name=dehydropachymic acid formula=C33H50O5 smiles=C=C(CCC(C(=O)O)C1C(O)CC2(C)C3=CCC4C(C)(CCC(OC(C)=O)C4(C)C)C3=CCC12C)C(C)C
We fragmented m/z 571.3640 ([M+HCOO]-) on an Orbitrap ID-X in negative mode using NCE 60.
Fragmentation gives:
Big peaks (>30%): 59.0134 [C2H3O2-]. Mid-size peaks (5-30%): 355.2260 [C23H31O3-], 465.3349 [C31H45O3-], 525.3574 [C33H49O5-].
